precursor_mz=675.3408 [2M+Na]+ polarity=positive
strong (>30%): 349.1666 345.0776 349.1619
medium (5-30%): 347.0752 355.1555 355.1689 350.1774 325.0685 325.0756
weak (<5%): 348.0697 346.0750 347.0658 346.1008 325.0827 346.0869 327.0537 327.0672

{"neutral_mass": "326.1743", "formula": "C18H22N4O2", "rdbe": "10", "instrument": "Bruker timsTOF Pro 2", "collision_energy": "20/40/60 eV combined", "ccs": "251.2"}
